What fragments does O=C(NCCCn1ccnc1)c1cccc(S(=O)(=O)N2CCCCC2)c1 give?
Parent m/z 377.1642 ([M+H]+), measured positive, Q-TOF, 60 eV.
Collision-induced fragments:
77.0399 13 C6H5+ | 84.0821 11 C5H10N+
93.0344 10 | 104.0265 14
105.0344 100 C7H5O+ | 120.0213 14
121.0296 43 | 161.0842 16
168.9960 54 C7H5O3S+ | 176.1082 33
204.1027 11 | 252.0695 27 C12H14NO3S+
